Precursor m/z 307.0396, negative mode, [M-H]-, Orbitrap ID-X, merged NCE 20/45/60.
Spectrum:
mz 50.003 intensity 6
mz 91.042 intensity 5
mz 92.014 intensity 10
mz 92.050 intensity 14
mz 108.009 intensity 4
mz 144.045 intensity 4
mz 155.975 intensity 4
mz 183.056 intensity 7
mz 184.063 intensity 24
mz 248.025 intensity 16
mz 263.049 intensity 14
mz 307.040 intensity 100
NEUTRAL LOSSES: CO2 (carbon dioxide) to 263.049
FORMULA: C13H12N2O5S
SMILES: COc1ccc(S(=O)(=O)Nc2ccc(C(=O)O)cc2)cn1
